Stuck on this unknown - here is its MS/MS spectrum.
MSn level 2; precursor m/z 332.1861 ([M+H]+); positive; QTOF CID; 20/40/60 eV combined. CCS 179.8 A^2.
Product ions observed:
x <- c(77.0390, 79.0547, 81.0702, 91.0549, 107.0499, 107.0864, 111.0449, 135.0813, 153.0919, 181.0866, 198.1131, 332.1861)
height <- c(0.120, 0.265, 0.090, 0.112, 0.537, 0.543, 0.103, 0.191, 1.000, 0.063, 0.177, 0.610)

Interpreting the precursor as [M+H]+ gives M = 332.1861 - 1.0073, i.e. 331.1788 Da.
27 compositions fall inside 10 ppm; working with C19H25NO4 (+1.4 ppm; RDBE 8).
Observed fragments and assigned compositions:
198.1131 C10H16NO3+, loss of C9H10O
153.0919 C9H13O2+, loss of C10H13NO2
135.0813 C9H11O+, loss of C10H15NO3
111.0449 C6H7O2+, loss of C13H19NO2
107.0864 C8H11+, loss of C11H15NO4
107.0499 C7H7O+, loss of C12H19NO3
91.0549 C7H7+, loss of C12H19NO4; benzyl/tropylium
79.0547 C6H7+, loss of C13H19NO4
77.0390 C6H5+, loss of C13H21NO4; phenyl
Fragments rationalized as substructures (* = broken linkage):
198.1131 *NC(=O)C12CCC(C(=O)O)(CC1)CC2
153.0919 *C12CCC(C(=O)O)(CC1)CC2
135.0813 *C(C)Cc1cccc(O)c1
107.0864 *C12CCC(*)(CC1)CC2
The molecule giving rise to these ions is CC(Cc1cccc(O)c1)NC(=O)C12CCC(C(=O)O)(CC1)CC2 (C19H25NO4).
